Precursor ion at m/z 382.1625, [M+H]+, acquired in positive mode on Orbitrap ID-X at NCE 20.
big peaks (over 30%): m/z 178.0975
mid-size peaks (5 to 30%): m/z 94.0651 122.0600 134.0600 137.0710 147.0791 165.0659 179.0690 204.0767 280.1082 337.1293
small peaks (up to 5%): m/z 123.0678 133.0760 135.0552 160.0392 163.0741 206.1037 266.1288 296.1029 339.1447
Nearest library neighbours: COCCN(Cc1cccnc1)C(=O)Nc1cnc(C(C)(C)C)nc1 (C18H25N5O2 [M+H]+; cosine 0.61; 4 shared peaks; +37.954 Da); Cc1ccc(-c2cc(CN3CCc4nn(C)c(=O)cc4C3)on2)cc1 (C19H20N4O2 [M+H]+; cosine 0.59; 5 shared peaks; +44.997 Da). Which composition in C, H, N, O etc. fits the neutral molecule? C18H19N7O3. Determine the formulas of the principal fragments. 280.1082 C16H14N3O2+; 147.0791 C8H9N3+; 122.0600 C7H8NO+. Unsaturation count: 13. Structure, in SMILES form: COc1ccc(NC(=O)NCc2cccc(C(N)=O)c2)cc1-n1nnnc1C.
